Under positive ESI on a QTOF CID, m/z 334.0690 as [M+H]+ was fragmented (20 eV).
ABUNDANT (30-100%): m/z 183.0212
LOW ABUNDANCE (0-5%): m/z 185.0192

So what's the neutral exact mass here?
333.0629
Molecular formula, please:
C14H12ClN5O3
Can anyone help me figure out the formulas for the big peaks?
183.0212 C9H8ClO2+
Determine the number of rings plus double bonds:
11
Deduced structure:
c12nnn(Cc3cc4c(cc3Cl)OCCO4)c(=O)c1cnn2C
